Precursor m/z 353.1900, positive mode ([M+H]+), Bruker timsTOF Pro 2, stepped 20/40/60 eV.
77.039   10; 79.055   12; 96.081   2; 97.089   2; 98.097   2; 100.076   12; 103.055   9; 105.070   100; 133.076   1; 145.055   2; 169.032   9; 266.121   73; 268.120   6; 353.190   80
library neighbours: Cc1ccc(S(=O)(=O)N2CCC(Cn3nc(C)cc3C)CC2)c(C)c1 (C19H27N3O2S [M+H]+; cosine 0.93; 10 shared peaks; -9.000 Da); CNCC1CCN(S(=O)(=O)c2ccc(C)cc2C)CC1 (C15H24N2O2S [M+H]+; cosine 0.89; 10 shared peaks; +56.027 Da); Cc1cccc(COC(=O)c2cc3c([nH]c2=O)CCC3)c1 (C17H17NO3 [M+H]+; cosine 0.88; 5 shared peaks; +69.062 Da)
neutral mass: 352.1821
formula: C18H28N2O3S
fragments: 266.121 C14H20NO2S+, 169.032 C8H9O2S+, 105.070 C8H9+, 103.055 C8H7+, 100.076 C5H10NO+, 79.055 C6H7+, 77.039 C6H5+
name: 4-{[1-(2,5-dimethylbenzenesulfonyl)piperidin-4-yl]methyl}morpholine
smiles: Cc1ccc(C)c(S(=O)(=O)N2CCC(CN3CCOCC3)CC2)c1
